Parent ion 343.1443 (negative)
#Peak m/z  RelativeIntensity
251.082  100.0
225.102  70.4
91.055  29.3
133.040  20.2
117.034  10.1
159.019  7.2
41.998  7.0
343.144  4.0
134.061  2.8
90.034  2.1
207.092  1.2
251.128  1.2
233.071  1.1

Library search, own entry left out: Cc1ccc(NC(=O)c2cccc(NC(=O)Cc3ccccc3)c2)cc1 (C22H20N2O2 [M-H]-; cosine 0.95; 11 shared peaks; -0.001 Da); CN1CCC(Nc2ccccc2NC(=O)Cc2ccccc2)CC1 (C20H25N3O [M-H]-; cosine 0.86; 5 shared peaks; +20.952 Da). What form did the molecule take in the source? [M-H]-. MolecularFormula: C22H20N2O2. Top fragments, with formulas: 251.082 C15H11N2O2-; 225.102 C14H13N2O-; 91.055 C7H7-. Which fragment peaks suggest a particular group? 41.998 = cyanate. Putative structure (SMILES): Cc1ccccc1C(=O)Nc1cccc(NC(=O)Cc2ccccc2)c1. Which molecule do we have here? 2-methyl-N-{3-[(phenylacetyl)amino]phenyl}benzamide. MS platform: Orbitrap ID-X. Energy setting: 45% (normalized).
